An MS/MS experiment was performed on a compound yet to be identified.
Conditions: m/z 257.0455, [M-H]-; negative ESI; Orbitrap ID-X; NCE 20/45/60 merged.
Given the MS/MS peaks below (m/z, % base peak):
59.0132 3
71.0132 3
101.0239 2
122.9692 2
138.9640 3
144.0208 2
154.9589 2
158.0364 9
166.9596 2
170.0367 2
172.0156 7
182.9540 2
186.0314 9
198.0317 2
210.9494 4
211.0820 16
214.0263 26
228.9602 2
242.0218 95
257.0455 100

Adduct [M-H]- -> M = 257.0455 + 1.0073 = 258.0528 Da
Note: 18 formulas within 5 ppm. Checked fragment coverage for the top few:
C14H10O5 -0.2 ppm, 83%
C12H12F2O2S +0.7 ppm, 83%
C9H13F3O3S -3.8 ppm, 76%
Equal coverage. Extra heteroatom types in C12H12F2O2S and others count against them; C14H10O5 stands (-0.2 ppm, RDBE 10).
Breaking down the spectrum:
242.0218 C13H6O5-, loss of a methyl radical (CH3)
214.0263 C12H6O4-, loss of C2H3O
Output: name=Gentisin; formula=C14H10O5; smiles=COc1cc(O)c2c(=O)c3cc(O)ccc3oc2c1
